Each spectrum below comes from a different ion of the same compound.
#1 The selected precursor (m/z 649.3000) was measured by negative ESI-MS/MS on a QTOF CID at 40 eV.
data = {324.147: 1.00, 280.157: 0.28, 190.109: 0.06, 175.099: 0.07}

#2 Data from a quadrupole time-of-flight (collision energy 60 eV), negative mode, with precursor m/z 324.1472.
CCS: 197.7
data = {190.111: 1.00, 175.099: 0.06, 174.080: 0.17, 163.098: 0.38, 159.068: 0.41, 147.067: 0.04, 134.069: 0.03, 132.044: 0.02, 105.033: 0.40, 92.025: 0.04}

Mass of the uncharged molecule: 325.1536 from 649.3000 as [2M-H]-; 325.1545 from 324.1472 as [M-H]-.
Question: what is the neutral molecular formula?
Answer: C17H19N5O2
Question: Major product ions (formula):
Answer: from the [2M-H]- precursor, 324.147 C17H18N5O2-, 280.157 C16H18N5-, 190.109 C9H12N5-, 175.099 C9H11N4-
Question: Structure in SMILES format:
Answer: CC(C)(C)c1nnc2ccc(NCc3ccc(C(=O)O)cc3)nn12
